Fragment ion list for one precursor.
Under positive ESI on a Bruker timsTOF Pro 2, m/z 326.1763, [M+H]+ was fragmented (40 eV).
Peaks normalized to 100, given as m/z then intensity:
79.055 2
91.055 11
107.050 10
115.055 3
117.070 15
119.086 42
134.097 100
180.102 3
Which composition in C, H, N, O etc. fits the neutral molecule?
C20H23NO3
Structure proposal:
CCc1ccc(CC(=O)NC(C)(Cc2ccccc2)C(=O)O)cc1
